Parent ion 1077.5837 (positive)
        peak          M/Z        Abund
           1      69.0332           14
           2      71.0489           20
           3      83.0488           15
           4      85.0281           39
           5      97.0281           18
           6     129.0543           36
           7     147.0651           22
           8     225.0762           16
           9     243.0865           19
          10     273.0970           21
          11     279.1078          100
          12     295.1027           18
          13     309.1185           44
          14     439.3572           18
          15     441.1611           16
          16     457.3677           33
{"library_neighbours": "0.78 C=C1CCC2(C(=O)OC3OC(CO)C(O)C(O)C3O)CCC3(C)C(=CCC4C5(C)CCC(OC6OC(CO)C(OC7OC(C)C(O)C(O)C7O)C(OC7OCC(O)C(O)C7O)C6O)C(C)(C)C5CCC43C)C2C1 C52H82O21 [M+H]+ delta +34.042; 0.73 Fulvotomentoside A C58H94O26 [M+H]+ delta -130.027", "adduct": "[M+H]+", "formula": "C53H88O22", "rdbe": "10", "class": "Triterpenoids", "np_class": "Terpenoids > Triterpenoids > Oleanane triterpenoids", "smiles": "CC1OC(OC2C(OC3COC(OC4CCC5(C)C(CCC6(C)C5CCC57OCC8(CCC(C)(CO)CC85)C(O)CC67C)C4(C)C)C(OC4OC(CO)C(O)C(O)C4O)C3O)OC(CO)C(O)C2O)C(O)C(O)C1O", "name": "ardisicrenoside A", "instrument": "Orbitrap ID-X", "collision_energy": "NCE 15/20/60 merged"}
